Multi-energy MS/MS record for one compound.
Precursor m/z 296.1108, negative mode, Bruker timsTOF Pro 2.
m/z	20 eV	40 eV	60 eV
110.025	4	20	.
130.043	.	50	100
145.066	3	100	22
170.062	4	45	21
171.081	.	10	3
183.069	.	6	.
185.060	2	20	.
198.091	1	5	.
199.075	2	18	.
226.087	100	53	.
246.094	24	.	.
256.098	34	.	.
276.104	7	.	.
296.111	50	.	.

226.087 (C14H12NO2-) is most intense at low collision energy but is overtaken by 130.043 (C9H6O-) at high collision energy.
What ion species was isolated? [M-H]-
Molecular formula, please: C15H17F2NO3
What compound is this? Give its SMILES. N(C(=O)c1coc2ccc(CC)cc12)C(CCO)C(F)F
